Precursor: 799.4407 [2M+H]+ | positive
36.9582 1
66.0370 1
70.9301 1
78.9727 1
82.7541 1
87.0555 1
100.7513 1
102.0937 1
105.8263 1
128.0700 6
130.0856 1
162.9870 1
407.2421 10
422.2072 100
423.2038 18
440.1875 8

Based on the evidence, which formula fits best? C22H29N3O4. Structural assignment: COc1ccc(C2(c3noc(C4CCCCN4C(C)=O)n3)CCCC2)cc1OC. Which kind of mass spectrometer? Bruker timsTOF Pro 2. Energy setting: 40 eV. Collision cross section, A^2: 263.0.
